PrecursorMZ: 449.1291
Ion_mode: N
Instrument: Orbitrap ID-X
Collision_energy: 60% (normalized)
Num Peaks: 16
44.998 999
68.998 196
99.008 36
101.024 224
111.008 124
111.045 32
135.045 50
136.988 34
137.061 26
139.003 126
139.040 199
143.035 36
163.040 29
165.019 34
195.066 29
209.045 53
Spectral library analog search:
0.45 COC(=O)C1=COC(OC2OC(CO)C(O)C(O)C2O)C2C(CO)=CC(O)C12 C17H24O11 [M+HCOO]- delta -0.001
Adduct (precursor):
[M+HCOO]-
Neutral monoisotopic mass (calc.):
404.1319
Which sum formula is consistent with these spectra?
C17H24O11
Double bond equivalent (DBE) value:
6
Assigned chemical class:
Prenol lipids / Terpene glycosides
Biosynthetic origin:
Terpenoids / Monoterpenoids / Iridoids monoterpenoids
Compound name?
Hastatoside
Structure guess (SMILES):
C1C(=O)C2(O)C(C(=O)OC)=COC(OC3OC(CO)C(O)C(O)C3O)C2C1C
Taxonomic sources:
Verbena officinalis, Penstemon secundiflorus and others
